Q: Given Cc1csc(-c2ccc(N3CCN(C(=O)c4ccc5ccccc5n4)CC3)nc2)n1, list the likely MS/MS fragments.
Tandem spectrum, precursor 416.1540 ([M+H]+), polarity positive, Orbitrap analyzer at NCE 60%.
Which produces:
strong (>30%): 146.0597
medium (5-30%): 128.0492 155.0600 199.0863 218.0745
weak (<5%): 174.0548 195.0913
